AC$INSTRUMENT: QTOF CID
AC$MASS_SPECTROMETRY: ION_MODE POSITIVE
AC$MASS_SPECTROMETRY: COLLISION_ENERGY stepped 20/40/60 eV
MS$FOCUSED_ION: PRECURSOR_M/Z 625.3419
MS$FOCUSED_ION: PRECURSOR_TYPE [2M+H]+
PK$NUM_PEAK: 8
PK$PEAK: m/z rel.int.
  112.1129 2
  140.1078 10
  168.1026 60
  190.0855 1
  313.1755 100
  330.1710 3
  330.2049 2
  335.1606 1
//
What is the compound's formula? C15H24N2O5
Determine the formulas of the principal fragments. 313.1755 C15H25N2O5+; 168.1026 C9H14NO2+; 140.1078 C8H14NO+
functional_groups: carboxylic acid; amide; lactam; morpholine
Putative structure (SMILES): O=C(O)CC1COCCN1C(=O)CN1CCCCCCC1=O
Any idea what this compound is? 2-{4-[2-(2-oxoazocan-1-yl)acetyl]morpholin-3-yl}acetic acid
